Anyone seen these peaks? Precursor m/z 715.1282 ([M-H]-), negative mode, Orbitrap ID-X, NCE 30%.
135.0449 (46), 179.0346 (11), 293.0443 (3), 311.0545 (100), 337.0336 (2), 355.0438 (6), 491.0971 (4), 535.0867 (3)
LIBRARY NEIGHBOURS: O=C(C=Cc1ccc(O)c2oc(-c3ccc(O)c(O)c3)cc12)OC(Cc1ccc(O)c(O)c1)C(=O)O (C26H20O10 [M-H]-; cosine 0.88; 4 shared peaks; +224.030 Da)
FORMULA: C36H28O16
NP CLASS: Shikimates and Phenylpropanoids; Lignans
SMILES: O=C(C=Cc1cc(O)c2oc(-c3ccc(O)c(O)c3)c(C(=O)OC(Cc3ccc(O)c(O)c3)C(=O)O)c2c1)OC(Cc1ccc(O)c(O)c1)C(=O)O
NAME: Schizotenuin A
